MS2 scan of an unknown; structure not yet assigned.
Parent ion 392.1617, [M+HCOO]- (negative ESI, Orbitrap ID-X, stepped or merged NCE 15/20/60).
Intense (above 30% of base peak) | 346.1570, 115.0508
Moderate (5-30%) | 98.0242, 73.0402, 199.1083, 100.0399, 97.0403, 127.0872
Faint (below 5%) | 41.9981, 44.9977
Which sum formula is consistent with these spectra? C18H22FN3O3
SMILES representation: C1(CO)CCN(C(=O)C(Cc2c[nH]c3cc(F)ccc23)NC(C)=O)C1
